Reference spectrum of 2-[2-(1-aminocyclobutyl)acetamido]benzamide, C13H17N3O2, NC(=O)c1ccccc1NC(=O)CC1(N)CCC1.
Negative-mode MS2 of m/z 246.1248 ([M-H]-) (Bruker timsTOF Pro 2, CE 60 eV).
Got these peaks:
<peak mz="159.0561" i="6.1"/> C9H7N2O-, <peak mz="117.0452" i="100.0"/> C7H5N2-, <peak mz="92.0501" i="29.4"/> C6H6N-
CCS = 159.9
